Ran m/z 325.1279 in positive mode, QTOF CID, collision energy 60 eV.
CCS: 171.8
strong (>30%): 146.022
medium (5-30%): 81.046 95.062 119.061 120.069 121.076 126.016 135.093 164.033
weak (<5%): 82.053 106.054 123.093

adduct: [M+H]+
formula: C15H15F3N4O
smiles: O=C(c1ccc(C(F)(F)F)cn1)N1CCCC(c2ncc[nH]2)C1
